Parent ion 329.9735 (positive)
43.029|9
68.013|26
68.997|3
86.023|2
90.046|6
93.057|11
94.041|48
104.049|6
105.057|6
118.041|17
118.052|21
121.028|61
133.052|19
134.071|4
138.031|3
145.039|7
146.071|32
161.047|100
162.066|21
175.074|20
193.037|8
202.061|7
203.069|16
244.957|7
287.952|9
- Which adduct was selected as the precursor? [M+H]+
- What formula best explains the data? C10H8IN3O2
- Peak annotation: 203.069 C10H9N3O2+, 202.061 C10H8N3O2+, 175.074 C9H9N3O+
- What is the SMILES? c1cc(Oc2cc(=O)[nH]c(N)n2)ccc1I
- Which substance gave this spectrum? 2-amino-6-(4-iodophenoxy)-4-pyrimidinol
- Instrument: Orbitrap ID-X
- Which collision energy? NCE 60%
